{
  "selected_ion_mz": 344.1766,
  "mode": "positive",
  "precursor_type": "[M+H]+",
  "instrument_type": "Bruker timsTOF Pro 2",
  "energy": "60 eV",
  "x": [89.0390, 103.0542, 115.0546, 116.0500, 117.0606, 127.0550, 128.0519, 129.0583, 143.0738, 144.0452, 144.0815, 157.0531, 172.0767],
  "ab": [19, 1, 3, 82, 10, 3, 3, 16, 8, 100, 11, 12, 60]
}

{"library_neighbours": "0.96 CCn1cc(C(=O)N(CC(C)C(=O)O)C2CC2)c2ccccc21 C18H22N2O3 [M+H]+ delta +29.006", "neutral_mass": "343.1685", "formula": "C22H21N3O", "fragments": "172.0767 C11H10NO+, 144.0452 C9H6NO+, 129.0583 C9H7N+, 116.0500 C8H6N+, 89.0390 C7H5+", "smiles": "CCn1cc(C(=O)N(Cc2ccc(C#N)cc2)C2CC2)c2ccccc21"}
